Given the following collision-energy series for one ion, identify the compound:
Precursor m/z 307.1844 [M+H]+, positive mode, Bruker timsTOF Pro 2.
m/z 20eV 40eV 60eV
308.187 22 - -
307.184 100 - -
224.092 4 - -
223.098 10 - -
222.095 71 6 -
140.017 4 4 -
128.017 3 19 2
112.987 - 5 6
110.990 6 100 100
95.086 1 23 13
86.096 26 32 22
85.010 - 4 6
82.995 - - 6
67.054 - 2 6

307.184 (C17H27N2OS+) is most intense at low collision energy but is overtaken by 110.990 (C5H3OS+) at high collision energy.
Question: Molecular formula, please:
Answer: C17H26N2OS
Question: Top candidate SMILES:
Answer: C1CCCCN1C1(CNC(=O)c2cccs2)CCCCC1
Question: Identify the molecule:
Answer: N-{[1-(piperidin-1-yl)cyclohexyl]methyl}thiophene-2-carboxamide
